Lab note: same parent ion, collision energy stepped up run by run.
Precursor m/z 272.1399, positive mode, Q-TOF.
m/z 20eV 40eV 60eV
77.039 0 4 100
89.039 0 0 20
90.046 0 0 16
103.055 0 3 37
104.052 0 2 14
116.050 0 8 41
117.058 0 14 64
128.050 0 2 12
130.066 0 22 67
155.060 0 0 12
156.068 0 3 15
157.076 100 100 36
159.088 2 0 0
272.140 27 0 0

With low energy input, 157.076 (C10H9N2+) is the prominent product ion; with high energy input, 77.039 (C6H5+) is.
Give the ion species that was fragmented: [M+H]+. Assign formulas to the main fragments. 157.076 C10H9N2+, 156.068 C10H8N2+, 155.060 C10H7N2+, 128.050 C9H6N+, 77.039 C6H5+. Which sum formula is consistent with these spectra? C15H17N3O2. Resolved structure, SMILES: C(c1ccn(-c2ccccc2)n1)N1CCC(C(=O)O)C1.
